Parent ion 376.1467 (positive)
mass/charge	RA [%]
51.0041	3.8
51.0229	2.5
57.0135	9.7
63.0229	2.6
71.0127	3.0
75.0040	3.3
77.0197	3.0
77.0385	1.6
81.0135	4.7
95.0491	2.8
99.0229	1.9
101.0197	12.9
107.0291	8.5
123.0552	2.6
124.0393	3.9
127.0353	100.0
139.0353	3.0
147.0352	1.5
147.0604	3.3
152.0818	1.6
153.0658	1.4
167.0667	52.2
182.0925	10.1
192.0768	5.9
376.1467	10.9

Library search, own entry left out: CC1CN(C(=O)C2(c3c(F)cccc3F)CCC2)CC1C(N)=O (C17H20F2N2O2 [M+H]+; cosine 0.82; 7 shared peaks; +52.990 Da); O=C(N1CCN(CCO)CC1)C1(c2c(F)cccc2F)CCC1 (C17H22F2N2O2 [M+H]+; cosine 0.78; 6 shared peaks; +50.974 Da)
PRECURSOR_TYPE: [M+H]+
Which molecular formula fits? C19H19F2N3O3
Translate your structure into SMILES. O=C(NCc1nc2c(c(=O)[nH]1)COCC2)C1(c2c(F)cccc2F)CCC1
Instrument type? Orbitrap ID-X, MSn scans merged into one pseudo-MS2
CE: NCE 20/30/40/60 merged
